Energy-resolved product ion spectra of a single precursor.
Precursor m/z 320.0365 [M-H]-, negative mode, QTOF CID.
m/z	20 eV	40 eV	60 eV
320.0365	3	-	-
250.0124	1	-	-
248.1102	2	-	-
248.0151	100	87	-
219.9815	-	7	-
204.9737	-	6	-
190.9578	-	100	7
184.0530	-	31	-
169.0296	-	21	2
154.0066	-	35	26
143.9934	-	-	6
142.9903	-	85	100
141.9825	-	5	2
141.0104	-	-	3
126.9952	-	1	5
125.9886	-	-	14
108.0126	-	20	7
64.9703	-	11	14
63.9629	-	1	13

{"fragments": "248.0151 C9H11ClNO3S-; 190.9578 C6H4ClO3S-; 108.0126 C2H6NO2S-; 64.9703 HO2S-; 63.9629 O2S-", "formula": "C12H16ClNO5S", "smiles": "CCN(CCC(=O)O)S(=O)(=O)c1ccc(Cl)c(OC)c1"}
